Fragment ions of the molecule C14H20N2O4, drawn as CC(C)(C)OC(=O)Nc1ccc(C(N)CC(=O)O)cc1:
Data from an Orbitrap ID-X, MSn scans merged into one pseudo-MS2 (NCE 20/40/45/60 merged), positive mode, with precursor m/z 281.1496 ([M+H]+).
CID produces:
51.0229; 19
53.0385; 6
57.0696; 4
65.0385; 6
67.0541; 3
77.0385; 78
92.0494; 14
93.0572; 16
94.0650; 100
95.0490; 40
105.0446; 16
120.0443; 29
122.0599; 53
138.0549; 3
146.0599; 2
148.0392; 8
166.0499; 92
208.0604; 96
